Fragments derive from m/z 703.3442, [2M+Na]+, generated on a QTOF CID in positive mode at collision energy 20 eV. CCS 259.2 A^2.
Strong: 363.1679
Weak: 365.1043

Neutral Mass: 340.1787
Formula: C20H24N2O3
Rdbe: 10
